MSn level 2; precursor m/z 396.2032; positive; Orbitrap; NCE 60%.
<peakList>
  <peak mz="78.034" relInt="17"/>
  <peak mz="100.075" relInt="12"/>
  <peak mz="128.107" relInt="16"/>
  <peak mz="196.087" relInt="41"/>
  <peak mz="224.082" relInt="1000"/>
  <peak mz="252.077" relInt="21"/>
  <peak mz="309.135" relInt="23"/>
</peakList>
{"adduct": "[M+H]+", "candidate_formulas": "C21H25N5O3 (+0.5 ppm), C14H31ClN7O2P (-1.6 ppm), C15H31Cl2N7O (-2.0 ppm); 32 CHNOPSFCl formulas within 5 ppm", "formula": "C21H25N5O3", "smiles": "O=C(Cn1c(=O)n(-c2ccccc2)c2ncccc21)NCCCN1CCOCC1", "name": "N-[3-(MORPHOLIN-4-YL)PROPYL]-2-{2-OXO-3-PHENYL-1H,2H,3H-IMIDAZO[4,5-B]PYRIDIN-1-YL}ACETAMIDE"}
